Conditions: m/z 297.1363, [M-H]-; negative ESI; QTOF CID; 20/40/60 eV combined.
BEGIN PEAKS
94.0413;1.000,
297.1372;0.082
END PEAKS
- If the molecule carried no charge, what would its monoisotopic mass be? 298.1430
- Candidate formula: C16H18N4O2
- Assigned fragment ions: 94.0413 C4H4N3-
- Putative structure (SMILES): O=C(NCC1CCOC1c1ccccc1)Nc1ccnnc1
